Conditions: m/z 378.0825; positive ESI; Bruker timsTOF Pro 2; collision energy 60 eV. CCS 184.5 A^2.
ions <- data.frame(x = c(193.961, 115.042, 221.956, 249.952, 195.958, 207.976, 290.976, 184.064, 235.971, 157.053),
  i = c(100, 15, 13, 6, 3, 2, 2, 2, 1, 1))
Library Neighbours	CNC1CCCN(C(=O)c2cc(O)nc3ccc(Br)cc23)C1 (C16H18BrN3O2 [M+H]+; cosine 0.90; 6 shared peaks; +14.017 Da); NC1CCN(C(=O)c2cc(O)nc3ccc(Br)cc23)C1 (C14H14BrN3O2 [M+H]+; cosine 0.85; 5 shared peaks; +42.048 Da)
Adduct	[M+H]+
Formula	C17H20BrN3O2
Smiles	n1c(O)cc(C(=O)N2CCCC(CNC)C2)c2cc(Br)ccc12
Name	6-bromo-4-{3-[(methylamino)methyl]piperidine-1-carbonyl}quinolin-2-ol
